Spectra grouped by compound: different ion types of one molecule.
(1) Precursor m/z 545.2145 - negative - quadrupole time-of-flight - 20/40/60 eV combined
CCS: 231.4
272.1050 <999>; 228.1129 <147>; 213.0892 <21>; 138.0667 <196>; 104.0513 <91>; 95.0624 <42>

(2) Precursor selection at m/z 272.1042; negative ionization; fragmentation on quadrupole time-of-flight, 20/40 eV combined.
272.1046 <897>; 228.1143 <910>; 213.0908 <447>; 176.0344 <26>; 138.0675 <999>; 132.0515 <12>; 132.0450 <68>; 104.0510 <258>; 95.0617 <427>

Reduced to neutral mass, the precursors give 273.1109 from 545.2145 as [2M-H]-, 273.1115 from 272.1042 as [M-H]-.
1. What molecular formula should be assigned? C14H15N3O3
2. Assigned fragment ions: from the [M-H]- precursor, 228.1143 C13H14N3O-; 138.0675 C6H8N3O-; 132.0450 C8H6NO-; 104.0510 C7H6N-; 95.0617 C5H7N2-
3. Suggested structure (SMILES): Cc1cc(C(=O)NCc2cccc(C(=O)O)c2)n(C)n1
4. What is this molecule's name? 3-{[(1,3-dimethyl-1H-pyrazol-5-yl)formamido]methyl}benzoic acid
